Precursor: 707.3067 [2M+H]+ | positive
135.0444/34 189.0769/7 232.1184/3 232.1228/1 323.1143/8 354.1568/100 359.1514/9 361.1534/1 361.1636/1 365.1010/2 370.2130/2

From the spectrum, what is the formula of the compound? C18H19N5O3. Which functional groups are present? amide; benzene ring; pyrazole. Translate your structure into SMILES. CN(Cc1ccc2c(c1)OCO2)C(=O)c1cn(C)nc1-c1cnn(C)c1. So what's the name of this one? N-[(1,3-dioxaindan-5-yl)methyl]-N,1,1'-trimethyl-1H,1'H-[3,4'-bipyrazole]-4-carboxamide. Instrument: Bruker timsTOF Pro 2. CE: 40 eV. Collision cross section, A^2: 261.3.
